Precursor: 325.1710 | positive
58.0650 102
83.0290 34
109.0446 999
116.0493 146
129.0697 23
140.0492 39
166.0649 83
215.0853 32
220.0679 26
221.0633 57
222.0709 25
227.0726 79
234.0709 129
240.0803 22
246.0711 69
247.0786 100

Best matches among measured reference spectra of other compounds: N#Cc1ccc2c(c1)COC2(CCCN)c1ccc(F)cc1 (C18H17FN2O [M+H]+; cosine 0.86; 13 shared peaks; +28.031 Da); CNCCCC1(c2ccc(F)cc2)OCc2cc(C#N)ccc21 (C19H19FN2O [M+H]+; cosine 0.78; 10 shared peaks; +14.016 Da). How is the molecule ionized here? [M+H]+. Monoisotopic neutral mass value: 324.1638. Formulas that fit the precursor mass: C20H21FN2O (-0.2 ppm), C23H20N2 (+3.3 ppm), C15H21F5N2 (+3.8 ppm); 16 CHNOPSFCl formulas within 5 ppm. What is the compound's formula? C20H21FN2O. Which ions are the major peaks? 234.0709 C16H9FN+; 116.0493 C8H6N+; 109.0446 C7H6F+. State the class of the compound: Phenylbutylamines. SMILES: CN(C)CCCC1(c2ccc(F)cc2)OCc2cc(C#N)ccc21. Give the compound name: Escitalopram. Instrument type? Orbitrap ID-X. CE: 60% (normalized).
